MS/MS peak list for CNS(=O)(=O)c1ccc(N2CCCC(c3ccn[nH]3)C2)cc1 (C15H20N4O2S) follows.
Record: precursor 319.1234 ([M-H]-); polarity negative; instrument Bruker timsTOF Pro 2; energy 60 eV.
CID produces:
80.0390 | 35;
92.0509 | 44;
105.0450 | 22;
106.0539 | 100;
107.0380 | 73;
120.0449 | 20;
121.0760 | 97;
130.0646 | 28;
133.0765 | 81;
145.0799 | 31;
155.0048 | 48;
225.1263 | 42
